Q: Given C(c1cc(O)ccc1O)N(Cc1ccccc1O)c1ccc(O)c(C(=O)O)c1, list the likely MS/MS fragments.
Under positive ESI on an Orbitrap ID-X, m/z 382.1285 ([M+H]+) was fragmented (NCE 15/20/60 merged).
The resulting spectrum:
ABUNDANT (> 30 %): 107.0490 [C7H7O+] / 123.0440 [C7H7O2+] / 260.0919 [C14H14NO4+] / 276.0871 [C14H14NO5+]
LESS ABUNDANT (5–30 %): 67.0540 [C5H7+] / 79.0540 [C6H7+] / 95.0489 [C6H7O+] / 136.0393 [C7H6NO2+] / 153.0422 [C7H7NO3+] / 154.0499 [C7H8NO3+] / 166.0500 [C8H8NO3+] / 258.0764 [C14H12NO4+] / 382.1294 [C21H20NO6+]
LOW ABUNDANCE (≤ 5 %): 229.0864 [C14H13O3+] / 242.0812 [C14H12NO3+]
